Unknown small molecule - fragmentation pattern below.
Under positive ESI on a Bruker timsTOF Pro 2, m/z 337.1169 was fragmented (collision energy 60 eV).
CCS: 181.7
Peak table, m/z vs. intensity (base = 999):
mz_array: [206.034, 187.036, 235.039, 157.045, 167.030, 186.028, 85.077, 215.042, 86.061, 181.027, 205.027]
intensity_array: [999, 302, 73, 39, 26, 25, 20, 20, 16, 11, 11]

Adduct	[M+H]+
Fragments	235.039 C13H6F3O+, 206.034 C12H5F3+, 187.036 C12H5F2+
Formula	C17H15F3N2O2
Smiles	CC(=O)NCCNC(=O)c1ccc(-c2cc(F)c(F)c(F)c2)cc1
Name	N-[2-({3',4',5'-trifluoro-[1,1'-biphenyl]-4-yl}formamido)ethyl]acetamide
